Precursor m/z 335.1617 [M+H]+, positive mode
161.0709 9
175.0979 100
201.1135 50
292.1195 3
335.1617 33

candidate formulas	C18H18N6O (+0.6 ppm), C15H19FN6O2 (-2.8 ppm), C17H22F4O2 (-3.5 ppm); 25 CHNOPSFCl formulas within 5 ppm
formula	C18H18N6O
groups	benzene ring; piperazine; pyrazole
smiles	Cc1cc2c(N3CCN(c4nc5ccccc5o4)CC3)nccn2n1
instrument	Orbitrap ID-X
collision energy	30% (normalized)
